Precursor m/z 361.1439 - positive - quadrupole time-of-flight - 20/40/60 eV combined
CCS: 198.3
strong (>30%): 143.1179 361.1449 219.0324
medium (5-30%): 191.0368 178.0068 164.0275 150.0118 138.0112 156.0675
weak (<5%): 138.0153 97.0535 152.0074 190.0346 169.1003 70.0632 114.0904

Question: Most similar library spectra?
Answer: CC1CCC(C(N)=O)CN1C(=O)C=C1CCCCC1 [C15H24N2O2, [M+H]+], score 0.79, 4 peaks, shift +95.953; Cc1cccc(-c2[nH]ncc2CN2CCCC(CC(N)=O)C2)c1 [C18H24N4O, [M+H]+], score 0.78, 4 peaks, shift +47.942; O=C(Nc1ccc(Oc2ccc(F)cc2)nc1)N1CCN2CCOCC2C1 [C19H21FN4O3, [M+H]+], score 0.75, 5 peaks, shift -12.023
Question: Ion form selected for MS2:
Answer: [M+H]+
Question: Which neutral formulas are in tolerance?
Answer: C18H21ClN4O2 (+3.7 ppm), C18H29ClOS2 (+5.0 ppm), C21H19F3O2 (+8.1 ppm), C19H16N6O2 (+8.7 ppm), C12H26ClFN4O3S (-8.9 ppm); 90 CHNOPSFCl formulas within 10 ppm
Question: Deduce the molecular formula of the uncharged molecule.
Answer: C18H21ClN4O2
Question: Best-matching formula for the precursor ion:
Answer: C18H22ClN4O2+
Question: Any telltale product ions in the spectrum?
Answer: 70.0632 = pyrrolinium (proline/pyrrolidine immonium)
Question: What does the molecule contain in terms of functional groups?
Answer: amide, tertiary amine, benzene ring, morpholine, pyrrolidine, imidazole, aryl chloride
Question: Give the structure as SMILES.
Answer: Cc1[nH]c(-c2cccc(Cl)c2)nc1C(=O)N1CC2OCCN(C)C2C1
